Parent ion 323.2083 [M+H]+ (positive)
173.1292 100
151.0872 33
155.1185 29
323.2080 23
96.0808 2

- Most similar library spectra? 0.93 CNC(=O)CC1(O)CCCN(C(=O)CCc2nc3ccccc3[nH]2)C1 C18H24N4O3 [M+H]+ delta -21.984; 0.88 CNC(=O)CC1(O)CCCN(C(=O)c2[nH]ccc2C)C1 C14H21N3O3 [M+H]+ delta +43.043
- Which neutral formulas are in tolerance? C16H26N4O3 (+1.7 ppm), C15H31ClN2O3 (-4.0 ppm), C14H23FN8 (-6.0 ppm); 18 CHNOPSFCl formulas within 10 ppm
- Predicted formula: C16H26N4O3
- Canonical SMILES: CNC(=O)CC1(O)CCCN(C(=O)c2c[nH]nc2C(C)(C)C)C1
- Which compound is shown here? 2-[1-(3-tert-butyl-1H-pyrazole-4-carbonyl)-3-hydroxypiperidin-3-yl]-N-methylacetamide
- Which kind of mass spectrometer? Bruker timsTOF Pro 2
- Energy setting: 20 eV
- CCS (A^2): 175.8
